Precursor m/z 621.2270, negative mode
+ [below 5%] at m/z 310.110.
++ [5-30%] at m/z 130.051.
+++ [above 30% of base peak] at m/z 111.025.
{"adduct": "[2M-H]-", "neutral_mass": "311.1169", "formula": "C15H18FNO5", "fragments": "310.110 C15H17FNO5-; 130.051 C5H8NO3-; 111.025 C6H4FO-", "smiles": "O=C(O)C1COCCN1C(=O)CCCOc1ccccc1F", "name": "4-[4-(2-fluorophenoxy)butanoyl]morpholine-3-carboxylic acid", "instrument": "Bruker timsTOF Pro 2", "collision_energy": "60 eV", "ccs": "236.7"}
